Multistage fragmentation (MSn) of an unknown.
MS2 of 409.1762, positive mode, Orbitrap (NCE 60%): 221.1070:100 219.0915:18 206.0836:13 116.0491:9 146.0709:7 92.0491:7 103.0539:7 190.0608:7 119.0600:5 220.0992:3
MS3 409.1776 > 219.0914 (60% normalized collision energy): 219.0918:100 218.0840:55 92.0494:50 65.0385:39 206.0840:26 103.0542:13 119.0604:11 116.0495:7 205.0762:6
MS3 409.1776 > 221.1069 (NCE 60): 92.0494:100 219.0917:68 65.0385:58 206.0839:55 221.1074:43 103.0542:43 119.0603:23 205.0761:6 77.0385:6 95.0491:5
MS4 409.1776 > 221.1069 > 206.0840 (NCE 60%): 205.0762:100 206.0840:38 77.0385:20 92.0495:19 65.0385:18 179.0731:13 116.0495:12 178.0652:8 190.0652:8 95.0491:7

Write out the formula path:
C24H21N6O+ -(C9H10N4O)-> C15H11N2+
C24H21N6O+ -(C9H8N4O)-> C15H13N2+ -(CH3)-> C14H10N2+
Question: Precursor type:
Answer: [M+H]+
Question: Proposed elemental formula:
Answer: C24H20N6O
Question: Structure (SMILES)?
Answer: c1c(-c2ccccn2)n[nH]c1C(=O)NC(Cc1ccccc1)c1nc2ccccc2[nH]1
